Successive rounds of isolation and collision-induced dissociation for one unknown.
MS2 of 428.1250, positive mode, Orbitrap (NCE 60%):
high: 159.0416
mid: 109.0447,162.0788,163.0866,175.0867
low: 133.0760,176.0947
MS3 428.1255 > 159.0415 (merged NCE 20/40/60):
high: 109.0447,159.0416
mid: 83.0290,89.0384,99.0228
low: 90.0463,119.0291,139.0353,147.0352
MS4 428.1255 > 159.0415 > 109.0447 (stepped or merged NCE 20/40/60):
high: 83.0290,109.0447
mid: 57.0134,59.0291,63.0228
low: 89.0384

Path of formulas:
C19H21F3N3O3S+ -(C11H15N3O3S)-> C8H6F3+ -(CF2)-> C7H6F+
1. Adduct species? [M+H]+
2. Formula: C19H20F3N3O3S
3. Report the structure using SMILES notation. Cc1nn(CCNS(=O)(=O)Cc2ccc(C(F)(F)F)cc2)c(C)c1-c1ccco1
